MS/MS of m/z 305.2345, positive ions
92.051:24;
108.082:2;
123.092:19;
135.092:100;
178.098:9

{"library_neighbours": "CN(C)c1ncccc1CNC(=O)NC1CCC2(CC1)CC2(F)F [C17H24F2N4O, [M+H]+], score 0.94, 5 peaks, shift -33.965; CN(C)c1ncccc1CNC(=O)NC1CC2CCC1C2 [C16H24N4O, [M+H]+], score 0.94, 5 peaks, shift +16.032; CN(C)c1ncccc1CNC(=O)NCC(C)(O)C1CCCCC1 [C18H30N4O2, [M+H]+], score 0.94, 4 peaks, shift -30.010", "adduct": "[M+H]+", "formula": "C17H28N4O", "fragments": "178.098 C9H12N3O+; 135.092 C8H11N2+; 123.092 C7H11N2+; 92.051 C6H6N+", "smiles": "CC(C)N(CC1CCC1)C(=O)NCc1cccnc1N(C)C", "name": "3-(cyclobutylmethyl)-1-{[2-(dimethylamino)pyridin-3-yl]methyl}-3-(propan-2-yl)urea", "instrument": "Bruker timsTOF Pro 2", "collision_energy": "40 eV", "ccs": "178.5"}
